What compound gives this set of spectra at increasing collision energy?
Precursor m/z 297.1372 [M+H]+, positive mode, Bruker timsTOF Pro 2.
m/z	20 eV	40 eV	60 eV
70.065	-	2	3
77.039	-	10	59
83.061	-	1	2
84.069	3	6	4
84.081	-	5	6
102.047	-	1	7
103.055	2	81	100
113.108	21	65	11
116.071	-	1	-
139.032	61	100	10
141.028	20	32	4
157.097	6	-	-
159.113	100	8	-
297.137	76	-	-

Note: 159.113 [C7H15N2O2+] is the top peak at low CE, replaced by 103.055 [C8H7+] once the energy is high.
- What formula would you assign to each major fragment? 159.113 C7H15N2O2+; 139.032 C8H8Cl+; 113.108 C6H13N2+; 103.055 C8H7+; 77.039 C6H5+
- What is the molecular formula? C15H21ClN2O2
- Putative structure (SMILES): CC(C(=O)O)N1CCN(C(C)c2ccccc2Cl)CC1
